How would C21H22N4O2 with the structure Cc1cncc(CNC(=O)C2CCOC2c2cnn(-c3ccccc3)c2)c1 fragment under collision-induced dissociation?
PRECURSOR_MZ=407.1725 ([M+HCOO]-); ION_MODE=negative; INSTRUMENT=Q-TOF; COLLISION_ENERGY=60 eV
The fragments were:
80.051 (4), 92.048 (4), 92.051 (15), 132.082 (13), 156.081 (4), 157.077 (4), 183.093 (100), 195.093 (30)
